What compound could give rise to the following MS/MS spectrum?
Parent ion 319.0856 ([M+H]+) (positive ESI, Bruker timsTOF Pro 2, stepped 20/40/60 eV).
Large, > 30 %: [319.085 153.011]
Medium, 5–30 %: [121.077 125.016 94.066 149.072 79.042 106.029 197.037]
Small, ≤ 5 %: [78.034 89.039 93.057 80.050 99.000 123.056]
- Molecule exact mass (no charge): 318.0771
- What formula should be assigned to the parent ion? C16H16ClN2O3+
- Top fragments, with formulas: 197.037 C10H10ClO2+; 153.011 C8H6ClO+; 125.016 C7H6Cl+; 121.077 C7H9N2+; 106.029 C6H4NO+; 79.042 C5H5N+; 78.034 C5H4N+
- Fragment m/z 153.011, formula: C8H6ClO+
- Mass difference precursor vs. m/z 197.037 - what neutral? C6H6N2O
- Characteristic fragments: 125.016 = chlorobenzyl
- Assigned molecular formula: C16H15ClN2O3
- What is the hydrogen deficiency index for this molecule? 10
- Which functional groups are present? ester, amide, benzene ring, pyridine, aryl chloride
- Enter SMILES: Cc1cccc(C(=O)OCCNC(=O)c2ccncc2)c1Cl
